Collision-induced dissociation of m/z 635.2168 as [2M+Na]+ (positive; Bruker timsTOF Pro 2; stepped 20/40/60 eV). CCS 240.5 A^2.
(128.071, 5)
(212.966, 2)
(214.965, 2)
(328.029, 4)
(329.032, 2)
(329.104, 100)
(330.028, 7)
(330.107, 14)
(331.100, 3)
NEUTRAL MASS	306.1135
FORMULA	C16H19ClN2O2
FRAGMENTS	128.071 C6H10NO2+
SMILES	Clc1ccccc1C1CCCN1C(=O)C1CN(C(C)=O)C1
